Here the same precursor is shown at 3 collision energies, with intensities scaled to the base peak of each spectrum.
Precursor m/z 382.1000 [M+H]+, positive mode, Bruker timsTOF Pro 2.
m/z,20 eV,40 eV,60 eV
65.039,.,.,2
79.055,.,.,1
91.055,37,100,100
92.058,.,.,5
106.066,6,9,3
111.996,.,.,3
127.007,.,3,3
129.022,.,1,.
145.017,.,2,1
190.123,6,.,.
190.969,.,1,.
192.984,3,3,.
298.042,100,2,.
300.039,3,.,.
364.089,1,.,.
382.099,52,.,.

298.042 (C12H13ClN3O2S+) is most intense at low collision energy but is overtaken by 91.055 (C7H7+) at high collision energy.
Fragments: 298.042 C12H13ClN3O2S+, 91.055 C7H7+
Formula: C17H20ClN3O3S
Smiles: Nc1ncc(Cl)cc1S(=O)(=O)N(Cc1ccccc1)C(CO)C1CC1
